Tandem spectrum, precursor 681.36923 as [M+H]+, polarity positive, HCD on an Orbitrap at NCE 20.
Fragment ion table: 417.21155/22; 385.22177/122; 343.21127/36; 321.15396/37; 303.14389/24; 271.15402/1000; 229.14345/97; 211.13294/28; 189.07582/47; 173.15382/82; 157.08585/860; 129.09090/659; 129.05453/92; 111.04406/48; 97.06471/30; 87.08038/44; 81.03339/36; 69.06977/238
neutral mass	680.3619
precursor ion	C32H57O15+
fragments	271.15402 C14H23O5+, 157.08585 C8H13O3+, 129.09090 C7H13O2+
formula	C32H56O15
rdbe	5
class	Peptidomimetics / Depsipeptides
groups	ester, alcohol
smiles	C(C)(CC)C(OC(=O)C(OC(C)=O)C(C)CC)C(=O)OC(C(=O)OC(C(=O)OCC(O)C(O)C(O)C(O)CO)C(C)CC)C(C)CC
